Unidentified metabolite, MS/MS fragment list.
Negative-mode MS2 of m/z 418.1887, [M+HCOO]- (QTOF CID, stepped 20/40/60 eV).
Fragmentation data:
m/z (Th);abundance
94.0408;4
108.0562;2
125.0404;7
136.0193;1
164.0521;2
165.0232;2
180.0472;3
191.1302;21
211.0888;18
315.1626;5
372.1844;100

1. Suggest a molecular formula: C19H24FN5O2
2. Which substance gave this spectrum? 3-[(3-fluoro-4-methoxyphenyl)methyl]-1-methyl-1-[1-(pyridazin-3-yl)piperidin-3-yl]urea
3. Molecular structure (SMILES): COc1ccc(CNC(=O)N(C)C2CCCN(c3cccnn3)C2)cc1F
